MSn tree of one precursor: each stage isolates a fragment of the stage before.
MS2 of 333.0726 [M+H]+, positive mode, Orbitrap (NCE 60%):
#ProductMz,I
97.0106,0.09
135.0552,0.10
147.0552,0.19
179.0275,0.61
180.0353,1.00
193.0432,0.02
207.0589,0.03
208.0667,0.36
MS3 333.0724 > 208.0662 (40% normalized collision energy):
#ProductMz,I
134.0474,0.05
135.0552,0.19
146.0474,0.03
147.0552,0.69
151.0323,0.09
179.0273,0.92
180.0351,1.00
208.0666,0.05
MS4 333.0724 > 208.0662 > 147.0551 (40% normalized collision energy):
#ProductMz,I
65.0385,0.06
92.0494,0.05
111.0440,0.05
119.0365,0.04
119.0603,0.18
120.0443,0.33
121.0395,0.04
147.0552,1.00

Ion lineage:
C16H17N2O2S2+ -(C6H5OS)-> C10H12N2OS+ -(C2H5S)-> C8H7N2O+
{"formula": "C16H16N2O2S2", "smiles": "c1ccc(C(=O)CSc2nc3cc(OCC)ccc3n2C)s1", "name": "2-[(5-ethoxy-1-methyl-1H-benzimidazol-2-yl)sulfanyl]-1-(2-thienyl)ethanone"}
